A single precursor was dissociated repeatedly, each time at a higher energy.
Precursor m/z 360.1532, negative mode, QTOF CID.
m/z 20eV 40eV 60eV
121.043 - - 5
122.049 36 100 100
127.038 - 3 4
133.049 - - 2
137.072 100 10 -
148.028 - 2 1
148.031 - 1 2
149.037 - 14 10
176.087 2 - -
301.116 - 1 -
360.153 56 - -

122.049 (C6H6N2O-) becomes the base peak at high energy, while 137.072 (C7H9N2O-) holds that role at low energy.
- State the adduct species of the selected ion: [M-H]-
- Which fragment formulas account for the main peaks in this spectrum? 149.037 C7H5N2O2-; 137.072 C7H9N2O-; 122.049 C6H6N2O-
- From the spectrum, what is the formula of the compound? C19H21F2N3O2
- Write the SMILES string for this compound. n1c(OC)ccc(NC(=O)N2CCCC(c3cc(F)ccc3F)C2)c1C
